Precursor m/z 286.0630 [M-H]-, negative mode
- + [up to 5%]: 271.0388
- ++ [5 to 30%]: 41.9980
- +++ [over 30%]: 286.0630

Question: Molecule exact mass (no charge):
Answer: 287.0713
Question: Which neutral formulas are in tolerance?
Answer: C12H12F3N3S (-0.4 ppm), C9H11ClFN7O (+1.8 ppm), C9H10F5N3O2 (+3.3 ppm), C16H14ClNO2 (-3.6 ppm), C10H19Cl2NO4 (+4.1 ppm); 22 CHNOPSFCl formulas within 5 ppm
Question: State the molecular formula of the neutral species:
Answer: C16H14ClNO2
Question: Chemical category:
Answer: Phenylpropanoids and polyketides > Cinnamic acids and derivatives > Cinnamic acid amides
Question: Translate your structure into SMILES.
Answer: COc1cccc(NC(=O)C=Cc2ccc(Cl)cc2)c1
Question: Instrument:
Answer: Orbitrap ID-X
Question: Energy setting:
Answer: 20% (normalized)
